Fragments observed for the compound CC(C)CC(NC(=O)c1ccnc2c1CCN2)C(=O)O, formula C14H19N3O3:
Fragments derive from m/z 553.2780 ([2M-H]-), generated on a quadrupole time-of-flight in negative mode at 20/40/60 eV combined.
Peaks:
ProductMz:
117.0469; 119.0618; 232.1459; 276.1351
height:
6; 18; 41; 100
Collision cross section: 233.2
